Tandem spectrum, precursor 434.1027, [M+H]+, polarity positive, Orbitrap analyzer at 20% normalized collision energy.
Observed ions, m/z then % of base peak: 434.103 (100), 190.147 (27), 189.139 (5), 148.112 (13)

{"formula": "C20H23N3O2S3", "smiles": "Cc1csc(-c2csc(S(=O)(=O)N3CCN(c4cccc(C)c4C)CC3)c2)n1", "name": "1-(2,3-DIMETHYLPHENYL)-4-{[4-(4-METHYL-1,3-THIAZOL-2-YL)THIOPHEN-2-YL]SULFONYL}PIPERAZINE"}
